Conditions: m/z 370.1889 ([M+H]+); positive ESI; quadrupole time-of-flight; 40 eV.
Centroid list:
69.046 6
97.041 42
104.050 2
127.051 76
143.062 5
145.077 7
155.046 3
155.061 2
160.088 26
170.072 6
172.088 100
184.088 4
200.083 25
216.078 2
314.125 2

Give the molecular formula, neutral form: C19H23N5O3
Identify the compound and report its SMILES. Cc1noc(COCC(=O)Nc2cc(-c3ccccc3)nn2C(C)(C)C)n1
